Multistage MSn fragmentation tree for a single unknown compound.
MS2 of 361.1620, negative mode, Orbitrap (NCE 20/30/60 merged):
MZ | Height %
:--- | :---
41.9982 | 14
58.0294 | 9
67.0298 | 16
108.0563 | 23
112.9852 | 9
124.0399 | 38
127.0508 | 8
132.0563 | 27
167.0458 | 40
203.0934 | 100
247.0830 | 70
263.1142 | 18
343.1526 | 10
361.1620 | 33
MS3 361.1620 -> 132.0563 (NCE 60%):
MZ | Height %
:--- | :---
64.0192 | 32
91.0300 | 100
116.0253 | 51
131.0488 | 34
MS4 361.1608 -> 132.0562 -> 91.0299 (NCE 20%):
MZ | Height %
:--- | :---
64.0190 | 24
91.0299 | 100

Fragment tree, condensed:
C16H21N6O4- -(C9H15N3O4)-> C7H6N3- -(C2H3N)-> C5H3N2-
Adduct	[M-H]-
Formula	C16H22N6O4
Class	Organic acids and derivatives > Carboxylic acids and derivatives > Amino acids, peptides, and analogues
Np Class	Amino acids and Peptides / Small peptides / Tripeptides
Name	protirelin
Smiles	NC(=O)C1CCCN1C(=O)C(Cc1cnc[nH]1)NC(=O)C1CCC(=O)N1
Reported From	Homo sapiens
